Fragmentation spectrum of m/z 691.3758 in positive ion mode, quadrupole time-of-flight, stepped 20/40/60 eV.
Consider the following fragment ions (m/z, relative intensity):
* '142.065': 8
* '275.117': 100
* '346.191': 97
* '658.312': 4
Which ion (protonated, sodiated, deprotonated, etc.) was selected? [2M+H]+
Neutral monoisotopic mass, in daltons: 345.1841
Neutral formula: C22H23N3O
Which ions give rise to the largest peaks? 346.191 C22H24N3O+, 275.117 C18H15N2O+, 142.065 C10H8N+
Which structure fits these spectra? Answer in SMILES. Cc1cc(C(=O)N2CCCC2)ccc1NCc1cnc2ccccc2c1
